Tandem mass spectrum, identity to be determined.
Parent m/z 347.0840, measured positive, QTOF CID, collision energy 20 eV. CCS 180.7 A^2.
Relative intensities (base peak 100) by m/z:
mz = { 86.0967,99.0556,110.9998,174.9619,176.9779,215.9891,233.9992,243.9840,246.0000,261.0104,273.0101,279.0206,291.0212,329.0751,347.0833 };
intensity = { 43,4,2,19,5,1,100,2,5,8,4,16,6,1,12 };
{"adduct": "[M+H]+", "neutral_mass": "346.0754", "formula": "C14H19ClN2O4S", "rdbe": "6", "smiles": "CC1(C)CC1NC(=O)C(CO)NS(=O)(=O)c1ccc(Cl)cc1", "name": "2-(4-chlorobenzenesulfonamido)-N-[(1S)-2,2-dimethylcyclopropyl]-3-hydroxypropanamide"}
